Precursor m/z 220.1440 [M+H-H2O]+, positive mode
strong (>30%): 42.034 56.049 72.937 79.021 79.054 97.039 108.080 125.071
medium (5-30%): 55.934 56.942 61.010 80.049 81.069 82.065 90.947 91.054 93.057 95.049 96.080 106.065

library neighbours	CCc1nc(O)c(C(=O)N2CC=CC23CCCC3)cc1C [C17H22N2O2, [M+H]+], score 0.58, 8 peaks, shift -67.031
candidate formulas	C7H20ClN7 (+1.8 ppm), C12H19N3O2 (-1.8 ppm)
formula	C12H19N3O2
groups	alcohol; secondary amine; piperidine; pyrazole
smiles	O1c2cn(CC)nc2C(O)CC12CCNCC2
instrument	Orbitrap ID-X
collision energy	NCE 60%
